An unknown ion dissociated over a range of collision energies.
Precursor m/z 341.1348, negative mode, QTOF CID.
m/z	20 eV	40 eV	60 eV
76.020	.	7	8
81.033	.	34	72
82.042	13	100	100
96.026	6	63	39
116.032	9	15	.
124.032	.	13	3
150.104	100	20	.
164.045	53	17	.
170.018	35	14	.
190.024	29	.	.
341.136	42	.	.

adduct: [M-H]-
fragments: 190.024 C6H3F3N3O-, 170.018 C6H2F2N3O-, 164.045 C5H5F3N3-, 124.032 C5H3FN3-, 116.032 C5H4F2N-
formula: C14H17F3N6O
name: 3-[1-(1-cyclopropylethyl)-1H-pyrazol-5-yl]-1-[1-(2,2,2-trifluoroethyl)-1H-pyrazol-3-yl]urea
smiles: n1c(NC(=O)Nc2ccnn2C(C)C2CC2)ccn1CC(F)(F)F
